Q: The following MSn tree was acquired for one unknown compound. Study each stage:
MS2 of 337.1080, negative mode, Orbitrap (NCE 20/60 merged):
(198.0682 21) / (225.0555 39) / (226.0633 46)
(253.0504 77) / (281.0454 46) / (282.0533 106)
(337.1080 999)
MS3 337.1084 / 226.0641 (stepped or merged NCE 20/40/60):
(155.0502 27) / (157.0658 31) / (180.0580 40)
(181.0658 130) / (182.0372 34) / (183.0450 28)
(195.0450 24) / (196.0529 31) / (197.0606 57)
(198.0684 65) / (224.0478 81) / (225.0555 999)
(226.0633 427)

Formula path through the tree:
C20H17O5-, minus C6H7O2 gives C14H10O3-
adduct: [M-H]-
formula: C20H18O5
smiles: CC(C)=CCc1c(O)cc(O)c2c(=O)c(-c3ccc(O)cc3)coc12
name: Lupiwighteone
